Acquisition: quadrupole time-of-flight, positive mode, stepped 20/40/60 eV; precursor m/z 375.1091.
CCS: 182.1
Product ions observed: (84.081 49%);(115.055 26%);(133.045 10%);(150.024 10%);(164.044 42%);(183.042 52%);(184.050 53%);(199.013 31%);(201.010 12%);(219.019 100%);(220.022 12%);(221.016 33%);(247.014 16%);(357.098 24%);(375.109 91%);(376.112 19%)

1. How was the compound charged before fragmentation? [M+H]+
2. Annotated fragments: 357.098 C17H17ClF3N2O+; 247.014 C11H7ClF3O+; 183.042 C10H6F3+; 115.055 C9H7+; 84.081 C5H10N+
3. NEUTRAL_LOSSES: H2O (water) to 357.098
4. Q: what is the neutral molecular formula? C17H18ClF3N2O2
5. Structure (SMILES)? O=C1NCCCCC1NC(=O)C1(c2cc(C(F)(F)F)ccc2Cl)CC1
